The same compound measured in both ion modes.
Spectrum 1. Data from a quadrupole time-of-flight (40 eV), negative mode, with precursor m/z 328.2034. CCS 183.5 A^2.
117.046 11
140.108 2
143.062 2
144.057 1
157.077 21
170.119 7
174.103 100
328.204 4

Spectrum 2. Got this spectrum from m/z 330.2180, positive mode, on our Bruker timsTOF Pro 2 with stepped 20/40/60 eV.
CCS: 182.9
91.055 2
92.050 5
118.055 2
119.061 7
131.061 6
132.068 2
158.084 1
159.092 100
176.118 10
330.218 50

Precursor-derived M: 329.2107 from 328.2034 as [M-H]-, 329.2107 from 330.2180 as [M+H]+.
- Which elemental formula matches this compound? C19H27N3O2
- MS2 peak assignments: from the [M-H]- precursor, 174.103 C10H12N3-; 170.119 C9H16NO2-; 157.077 C10H9N2-; 117.046 C7H5N2-
- Predicted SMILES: C(CCC(=O)NC(CC)c1nc2ccccc2[nH]1)C1CCOCC1
- What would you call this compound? N-[1-(1H-1,3-benzodiazol-2-yl)propyl]-4-(oxan-4-yl)butanamide
